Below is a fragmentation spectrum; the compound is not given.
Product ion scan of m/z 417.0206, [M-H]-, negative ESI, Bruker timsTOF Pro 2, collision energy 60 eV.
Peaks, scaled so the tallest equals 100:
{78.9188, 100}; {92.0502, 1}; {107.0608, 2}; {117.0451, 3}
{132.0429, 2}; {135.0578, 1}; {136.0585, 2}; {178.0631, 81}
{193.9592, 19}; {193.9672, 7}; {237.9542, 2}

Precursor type [M-H]-; M(neutral) = 417.0206 + 1.0073 = 418.0279 Da.
Allowing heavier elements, C17H15BrN4O4 fits at +0.5 ppm (RDBE 12).
MS2 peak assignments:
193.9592 C8H5BrN-, loss of C9H9N3O4
178.0631 C8H8N3O2-, loss of C9H6BrNO2
78.9188 Br-, loss of C17H14N4O4; bromide
Output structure Brc1cccc(C(=O)NCC(=O)Nc2cc(C(N)=O)cc(C(N)=O)c2)c1, formula C17H15BrN4O4.
